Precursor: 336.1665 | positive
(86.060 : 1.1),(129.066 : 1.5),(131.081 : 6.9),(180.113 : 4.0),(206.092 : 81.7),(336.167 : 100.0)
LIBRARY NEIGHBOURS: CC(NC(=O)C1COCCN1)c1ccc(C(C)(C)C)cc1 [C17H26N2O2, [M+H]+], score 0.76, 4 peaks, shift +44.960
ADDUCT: [M+H]+
CANDIDATE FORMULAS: C15H21N5O4 (-0.4 ppm), C12H25ClF3N3O2 (+1.4 ppm), C14H25NO8 (+3.6 ppm); 16 CHNOPSFCl formulas within 5 ppm
FORMULA: C15H21N5O4
FRAGMENTS: 206.092 C10H12N3O2+, 180.113 C9H14N3O+, 131.081 C5H11N2O2+
SMILES: C(N)(=O)C1CN(C(=O)Nc2ccc(N3CCOCC3)nc2)CCO1
NAME: N4-[6-(morpholin-4-yl)pyridin-3-yl]morpholine-2,4-dicarboxamide
INSTRUMENT: Orbitrap ID-X
COLLISION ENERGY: NCE 20
